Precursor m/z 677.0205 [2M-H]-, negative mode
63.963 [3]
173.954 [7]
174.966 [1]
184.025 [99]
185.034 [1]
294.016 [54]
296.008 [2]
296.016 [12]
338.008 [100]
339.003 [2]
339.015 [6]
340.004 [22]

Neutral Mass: 339.0144
Formula: C12H12ClF2NO4S
Fragments: 184.025 C5H8F2NO2S-; 63.963 O2S-
Smiles: O=C(O)c1cc(Cl)cc(S(=O)(=O)N(CC(F)F)C2CC2)c1
Name: 3-chloro-5-[cyclopropyl(2,2-difluoroethyl)sulfamoyl]benzoic acid
Instrument: Bruker timsTOF Pro 2
Collision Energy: stepped 20/40/60 eV
Ccs: 231.2
